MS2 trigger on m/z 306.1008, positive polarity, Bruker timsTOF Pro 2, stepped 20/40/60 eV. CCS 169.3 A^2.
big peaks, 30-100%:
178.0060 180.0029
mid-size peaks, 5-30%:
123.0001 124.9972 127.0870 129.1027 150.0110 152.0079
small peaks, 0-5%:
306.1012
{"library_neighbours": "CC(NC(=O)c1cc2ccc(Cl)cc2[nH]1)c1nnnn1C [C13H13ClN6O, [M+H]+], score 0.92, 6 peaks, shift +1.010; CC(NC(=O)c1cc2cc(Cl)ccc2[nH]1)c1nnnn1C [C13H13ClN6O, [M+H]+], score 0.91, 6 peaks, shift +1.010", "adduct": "[M+H]+", "neutral_mass": "305.0931", "candidate_formulas": "C12H19NO6S (+0.7 ppm), C15H16ClN3O2 (+1.4 ppm), C9H20FNO7S (-3.0 ppm); 50 CHNOPSFCl formulas within 10 ppm", "formula": "C15H16ClN3O2", "fragments": "178.0060 C9H5ClNO+, 150.0110 C8H5ClN+, 129.1027 C6H13N2O+, 127.0870 C6H11N2O+", "groups": "amide; lactam; benzene ring; indole; aryl chloride", "smiles": "CN1CCCN(C(=O)c2cc3cc(Cl)ccc3[nH]2)CC1=O"}
